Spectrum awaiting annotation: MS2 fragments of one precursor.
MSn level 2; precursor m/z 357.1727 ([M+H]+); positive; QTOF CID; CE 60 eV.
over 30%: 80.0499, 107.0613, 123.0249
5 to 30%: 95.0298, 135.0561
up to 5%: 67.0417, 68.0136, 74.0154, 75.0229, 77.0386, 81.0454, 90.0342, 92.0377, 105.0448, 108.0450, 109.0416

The [M+H]+ assignment implies a neutral mass of 357.1727 - 1.0073 = 356.1654 Da.
Accurate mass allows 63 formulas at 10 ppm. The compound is C19H21FN4O2 (+1.6 ppm, 11 rings plus double bonds).
Assign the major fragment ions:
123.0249 C7H4FO+, loss of C12H18N4O
95.0298 C6H4F+, loss of C13H18N4O2
80.0499 C5H6N+, loss of C14H16FN3O2
68.0136 C3H2NO+, loss of C16H20FN3O
The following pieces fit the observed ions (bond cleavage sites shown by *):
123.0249 *C(=O)c1ccc(F)cc1
95.0298 *c1ccc(F)cc1
Structure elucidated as O=C(c1ccc(F)cc1)N1CCCN(C(=O)c2c[nH]nc2C2CC2)CC1; its formula is C19H21FN4O2.
